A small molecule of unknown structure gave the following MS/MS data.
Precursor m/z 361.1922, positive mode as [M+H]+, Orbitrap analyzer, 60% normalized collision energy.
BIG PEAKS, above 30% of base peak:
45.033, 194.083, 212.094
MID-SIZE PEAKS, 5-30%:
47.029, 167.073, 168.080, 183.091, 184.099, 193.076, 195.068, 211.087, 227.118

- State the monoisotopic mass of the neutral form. 360.1849
- What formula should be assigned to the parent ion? C20H26FN2O3+
- Assign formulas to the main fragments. 212.094 C13H12N2O+; 194.083 C13H10N2+; 45.033 C2H5O+
- Which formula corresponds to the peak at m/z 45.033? C2H5O+
- Proposed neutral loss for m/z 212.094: C7H14FO2
- Give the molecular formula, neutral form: C20H25FN2O3
- rdbe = 9
- What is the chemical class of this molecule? Benzene and substituted derivatives / Styrenes
- Groups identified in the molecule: aniline nitrogen, benzene ring, pyridine
- So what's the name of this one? Flobetapir
- Proposed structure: CNc1ccc(C=Cc2ccc(OCCOCCOCCF)nc2)cc1
